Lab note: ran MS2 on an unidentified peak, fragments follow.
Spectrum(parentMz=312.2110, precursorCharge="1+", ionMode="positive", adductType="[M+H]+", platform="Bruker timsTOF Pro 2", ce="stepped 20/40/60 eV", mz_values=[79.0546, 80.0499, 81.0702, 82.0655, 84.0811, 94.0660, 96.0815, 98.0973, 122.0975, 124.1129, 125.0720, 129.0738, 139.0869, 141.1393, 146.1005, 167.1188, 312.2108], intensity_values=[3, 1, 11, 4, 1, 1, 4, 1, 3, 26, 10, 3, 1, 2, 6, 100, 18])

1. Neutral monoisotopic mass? 311.2031
2. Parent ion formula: C16H30N3OS+
3. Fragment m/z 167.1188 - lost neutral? C7H15NS
4. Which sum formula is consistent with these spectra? C16H29N3OS
5. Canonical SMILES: C=CCN1CCC(NC(=O)NC2CCCCC2SC)CC1
